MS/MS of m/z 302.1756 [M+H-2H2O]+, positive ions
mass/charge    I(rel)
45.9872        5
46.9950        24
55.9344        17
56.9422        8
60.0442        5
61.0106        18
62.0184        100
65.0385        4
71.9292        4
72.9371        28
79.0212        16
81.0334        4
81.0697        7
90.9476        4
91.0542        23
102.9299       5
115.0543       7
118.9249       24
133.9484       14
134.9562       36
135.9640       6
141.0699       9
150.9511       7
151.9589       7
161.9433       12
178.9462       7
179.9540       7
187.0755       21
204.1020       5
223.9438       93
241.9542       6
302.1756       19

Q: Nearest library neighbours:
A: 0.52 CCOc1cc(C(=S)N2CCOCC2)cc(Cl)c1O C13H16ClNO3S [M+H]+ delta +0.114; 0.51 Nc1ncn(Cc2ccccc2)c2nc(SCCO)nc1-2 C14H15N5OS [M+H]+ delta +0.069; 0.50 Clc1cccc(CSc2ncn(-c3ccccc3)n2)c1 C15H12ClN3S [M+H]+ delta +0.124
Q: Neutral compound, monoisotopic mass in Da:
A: 337.1889
Q: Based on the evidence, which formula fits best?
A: C18H27NO5
Q: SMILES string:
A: CC(C)(O)CC(CO)NC(=O)CC(O)CC(=O)Cc1ccccc1
Q: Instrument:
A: Orbitrap ID-X, MSn scans merged into one pseudo-MS2
Q: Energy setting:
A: stepped or merged NCE 15/20/40/60
